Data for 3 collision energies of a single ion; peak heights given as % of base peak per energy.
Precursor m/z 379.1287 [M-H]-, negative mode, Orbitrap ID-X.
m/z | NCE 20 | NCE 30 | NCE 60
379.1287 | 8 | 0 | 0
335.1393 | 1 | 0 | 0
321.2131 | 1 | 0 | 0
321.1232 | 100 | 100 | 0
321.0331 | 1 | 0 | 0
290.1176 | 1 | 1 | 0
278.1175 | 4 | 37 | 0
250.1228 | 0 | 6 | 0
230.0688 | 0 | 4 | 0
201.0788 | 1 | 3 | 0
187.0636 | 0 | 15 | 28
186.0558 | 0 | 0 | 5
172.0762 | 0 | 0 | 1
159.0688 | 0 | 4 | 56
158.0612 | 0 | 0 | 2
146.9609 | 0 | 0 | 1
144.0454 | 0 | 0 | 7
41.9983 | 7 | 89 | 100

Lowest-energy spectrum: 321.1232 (C19H17N2O3-) on top. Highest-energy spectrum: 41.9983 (CNO-) on top.
fragments	321.1232 C19H17N2O3-; 278.1175 C18H16NO2-; 187.0636 C11H9NO2-; 41.9983 CNO-
formula	C21H20N2O5
class	Benzenoids > Benzene and substituted derivatives > Phenoxyacetic acid derivatives
smiles	CCc1c(C(=O)C(N)=O)c2c(OCC(=O)O)cccc2n1Cc1ccccc1
name	Varespladib
